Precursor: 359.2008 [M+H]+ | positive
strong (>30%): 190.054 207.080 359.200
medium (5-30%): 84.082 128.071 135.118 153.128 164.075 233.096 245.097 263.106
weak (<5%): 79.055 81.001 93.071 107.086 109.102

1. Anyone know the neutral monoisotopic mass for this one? 358.1926
2. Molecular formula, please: C17H30N2O4S
3. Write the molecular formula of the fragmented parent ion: C17H31N2O4S+
4. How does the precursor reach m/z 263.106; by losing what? C7H12
5. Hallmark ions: 84.082 = tetrahydropyridinium (piperidine type)
6. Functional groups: sulfone, urea, piperidine
7. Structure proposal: CS(=O)(=O)C1CCCN(C(=O)NC2CCOC3(CCCCC3)C2)C1
8. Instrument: Bruker timsTOF Pro 2
9. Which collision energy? 20/40/60 eV combined
10. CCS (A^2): 178.9
